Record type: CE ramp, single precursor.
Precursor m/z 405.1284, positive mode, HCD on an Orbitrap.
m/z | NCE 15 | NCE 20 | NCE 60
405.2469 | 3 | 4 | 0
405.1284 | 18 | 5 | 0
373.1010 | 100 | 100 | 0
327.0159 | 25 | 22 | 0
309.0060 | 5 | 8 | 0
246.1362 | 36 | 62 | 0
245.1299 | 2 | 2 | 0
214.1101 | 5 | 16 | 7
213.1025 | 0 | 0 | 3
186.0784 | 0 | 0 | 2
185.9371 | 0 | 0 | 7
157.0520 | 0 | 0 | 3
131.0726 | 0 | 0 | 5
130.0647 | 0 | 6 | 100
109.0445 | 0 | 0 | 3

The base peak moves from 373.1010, C19H18FN2O3S+, at the lowest energy to 130.0647, C9H8N+, at the highest.
ADDUCT	[M+H]+
FRAGMENTS	373.1010 C19H18FN2O3S+; 246.1362 C14H18N2O2+; 130.0647 C9H8N+
FORMULA	C20H21FN2O4S
SMILES	C(CNC(=O)Cn1cc(S(=O)(=O)c2ccc(F)cc2)c2ccccc21)COC
